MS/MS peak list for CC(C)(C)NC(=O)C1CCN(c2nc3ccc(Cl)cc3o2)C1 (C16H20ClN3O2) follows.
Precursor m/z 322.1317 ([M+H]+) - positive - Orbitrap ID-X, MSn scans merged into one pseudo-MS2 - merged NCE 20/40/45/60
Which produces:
57.0697 9
181.0165 8
204.0211 22
221.0478 7
231.0321 63
249.0426 100
266.0692 27
322.1314 52
